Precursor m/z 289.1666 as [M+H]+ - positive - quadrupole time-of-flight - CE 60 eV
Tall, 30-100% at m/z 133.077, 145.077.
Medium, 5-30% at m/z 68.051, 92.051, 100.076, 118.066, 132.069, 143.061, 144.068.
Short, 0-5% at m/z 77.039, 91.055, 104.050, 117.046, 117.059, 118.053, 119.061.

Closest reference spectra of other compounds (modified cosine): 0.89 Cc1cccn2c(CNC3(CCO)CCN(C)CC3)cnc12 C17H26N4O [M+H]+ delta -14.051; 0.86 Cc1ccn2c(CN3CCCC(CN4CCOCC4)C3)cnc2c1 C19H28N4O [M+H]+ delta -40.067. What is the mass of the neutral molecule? 288.1586. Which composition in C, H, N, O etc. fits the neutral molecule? C15H20N4O2. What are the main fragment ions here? 145.077 C9H9N2+; 133.077 C8H9N2+; 92.051 C6H6N+. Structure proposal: COC1CC(C(N)=O)N(Cc2cnc3c(C)cccn23)C1.
